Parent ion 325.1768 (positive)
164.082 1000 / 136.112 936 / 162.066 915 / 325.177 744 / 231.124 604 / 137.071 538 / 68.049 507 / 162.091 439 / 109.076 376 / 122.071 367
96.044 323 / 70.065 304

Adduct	[M+H]+
Neutral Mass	324.1699
Candidate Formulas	C9H24N8O3S (+1.0 ppm), C17H20N6O (-1.0 ppm), C9H22ClFN10 (-1.9 ppm), C15H30FO2PS (+2.2 ppm), C14H29FN2OS2 (-3.1 ppm); 17 CHNOPSFCl formulas within 5 ppm
Formula	C17H20N6O
Fragments	231.124 C12H15N4O+, 162.091 C10H12NO+, 162.066 C8H8N3O+, 136.112 C9H14N+, 68.049 C4H6N+
Smiles	Cc1c(C(=O)N2CC3C4C=CC(C4)C3C2)nnn1-c1cnn(C)c1
Instrument	Orbitrap ID-X, MSn scans merged into one pseudo-MS2
Collision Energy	NCE 15/20/30/40/60 merged
